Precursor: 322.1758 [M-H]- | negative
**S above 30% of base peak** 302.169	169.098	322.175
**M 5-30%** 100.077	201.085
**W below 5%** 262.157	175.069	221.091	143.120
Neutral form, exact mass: 323.1821. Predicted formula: C14H24F3N3O2. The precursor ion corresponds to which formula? C14H23F3N3O2-. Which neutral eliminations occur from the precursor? FH (hydrogen fluoride) to 302.169. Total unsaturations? 3. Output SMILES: CC(C)NC(=O)CC(C)NC(=O)N1CCCC(C(F)(F)F)C1. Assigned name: N-(propan-2-yl)-3-{[3-(trifluoromethyl)piperidine-1-carbonyl]amino}butanamide. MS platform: Bruker timsTOF Pro 2. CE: 20 eV. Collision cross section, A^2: 172.3.
